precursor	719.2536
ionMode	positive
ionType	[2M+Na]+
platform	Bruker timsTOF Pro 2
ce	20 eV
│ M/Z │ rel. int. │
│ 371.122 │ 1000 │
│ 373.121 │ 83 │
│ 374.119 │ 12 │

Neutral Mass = 348.1319
Formula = C15H22F2N2O3S
